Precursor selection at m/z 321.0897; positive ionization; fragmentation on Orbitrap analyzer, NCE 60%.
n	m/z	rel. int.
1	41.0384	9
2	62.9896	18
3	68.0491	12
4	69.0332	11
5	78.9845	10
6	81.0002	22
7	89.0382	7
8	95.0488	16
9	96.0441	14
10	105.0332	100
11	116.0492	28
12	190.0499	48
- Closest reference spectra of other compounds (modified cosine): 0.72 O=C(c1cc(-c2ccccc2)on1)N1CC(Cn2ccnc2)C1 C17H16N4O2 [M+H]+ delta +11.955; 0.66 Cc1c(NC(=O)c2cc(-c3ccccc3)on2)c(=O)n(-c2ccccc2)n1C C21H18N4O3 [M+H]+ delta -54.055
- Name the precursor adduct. [M+H]+
- Anyone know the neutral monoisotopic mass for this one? 320.0831
- Which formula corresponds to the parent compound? C15H16N2O4S
- Fragmentation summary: 116.0492 C8H6N+, 96.0441 C5H6NO+, 81.0002 CH5O2S+, 68.0491 C4H6N+, 62.9896 CH3OS+
- What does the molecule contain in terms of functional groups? amide; sulfone; benzene ring; pyrrolidine
- Structure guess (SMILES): CS(=O)(=O)C1CCN(C(=O)c2cc(-c3ccccc3)on2)C1
